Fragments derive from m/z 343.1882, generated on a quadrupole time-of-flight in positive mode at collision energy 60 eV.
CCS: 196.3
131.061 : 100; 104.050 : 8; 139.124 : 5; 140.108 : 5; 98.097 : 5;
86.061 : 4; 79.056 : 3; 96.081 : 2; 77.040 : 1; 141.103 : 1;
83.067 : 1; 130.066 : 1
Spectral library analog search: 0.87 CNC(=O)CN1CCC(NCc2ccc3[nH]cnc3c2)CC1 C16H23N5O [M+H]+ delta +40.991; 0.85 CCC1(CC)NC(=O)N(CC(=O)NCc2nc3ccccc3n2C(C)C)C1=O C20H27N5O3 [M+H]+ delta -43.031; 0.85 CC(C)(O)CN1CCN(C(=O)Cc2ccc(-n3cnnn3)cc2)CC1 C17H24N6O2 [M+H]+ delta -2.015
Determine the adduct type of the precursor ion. [M+H]+
Candidate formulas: C14H31O7P (+0.5 ppm), C17H22N6O2 (+1.5 ppm), C22H27FS (-2.4 ppm), C12H20F2N10 (-9.1 ppm); 46 CHNOPSFCl formulas within 10 ppm
Formula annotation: C17H22N6O2
Title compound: 1-(4-acetyl-2,2-dimethylpiperazin-1-yl)-2-[4-(1H-1,2,3,4-tetrazol-1-yl)phenyl]ethan-1-one
Which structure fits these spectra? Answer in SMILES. CC(=O)N1CCN(C(=O)Cc2ccc(-n3cnnn3)cc2)C(C)(C)C1
